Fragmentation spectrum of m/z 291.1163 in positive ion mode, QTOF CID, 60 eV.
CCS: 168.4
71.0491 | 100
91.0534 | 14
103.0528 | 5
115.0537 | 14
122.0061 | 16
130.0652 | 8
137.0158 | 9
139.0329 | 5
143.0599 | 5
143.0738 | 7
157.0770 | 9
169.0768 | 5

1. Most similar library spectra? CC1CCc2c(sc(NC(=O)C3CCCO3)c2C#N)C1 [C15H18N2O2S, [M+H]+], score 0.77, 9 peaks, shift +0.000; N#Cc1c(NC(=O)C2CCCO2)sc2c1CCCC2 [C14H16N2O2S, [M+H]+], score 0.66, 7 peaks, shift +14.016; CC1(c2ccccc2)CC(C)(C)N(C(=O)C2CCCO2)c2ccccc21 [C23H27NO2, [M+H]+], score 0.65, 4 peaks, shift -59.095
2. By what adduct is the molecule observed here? [M+H]+
3. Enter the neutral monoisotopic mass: 290.1089
4. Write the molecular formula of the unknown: C15H18N2O2S
5. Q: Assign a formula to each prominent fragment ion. 137.0158 C6H5N2S+, 122.0061 C6H4NS+, 71.0491 C4H7O+
6. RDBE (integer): 8
7. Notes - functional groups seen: amide; nitrile; thiophene
8. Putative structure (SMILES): N#Cc1c(NC(=O)C2CCCO2)sc2c1CCCCC2
